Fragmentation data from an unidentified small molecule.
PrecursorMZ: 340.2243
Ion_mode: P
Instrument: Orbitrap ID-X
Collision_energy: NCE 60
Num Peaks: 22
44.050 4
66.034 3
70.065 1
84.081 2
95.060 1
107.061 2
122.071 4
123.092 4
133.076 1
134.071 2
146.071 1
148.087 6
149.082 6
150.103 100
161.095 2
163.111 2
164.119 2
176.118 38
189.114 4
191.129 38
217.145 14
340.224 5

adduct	[M+H]+
neutral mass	339.2171
precursor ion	C18H26N7+
fragments	191.129 C10H15N4+, 176.118 C10H14N3+, 150.103 C8H12N3+
formula	C18H25N7
rdbe	10
groups	aniline nitrogen, piperazine, pyrrolidine, pyrimidine
smiles	Cc1ncnc(N2CCN(c3ccnc(N4CCCC4)n3)CC2)c1C
